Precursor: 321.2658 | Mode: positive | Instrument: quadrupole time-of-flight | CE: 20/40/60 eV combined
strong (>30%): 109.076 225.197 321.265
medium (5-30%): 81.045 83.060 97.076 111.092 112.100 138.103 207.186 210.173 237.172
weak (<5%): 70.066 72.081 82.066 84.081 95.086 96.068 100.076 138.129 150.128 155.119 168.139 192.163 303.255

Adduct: [M+H]+
Formula: C18H32N4O
Rdbe: 5
Smiles: C1CCC(O)(CN2CCN(Cc3nccn3CC)C(C)C2)CC1
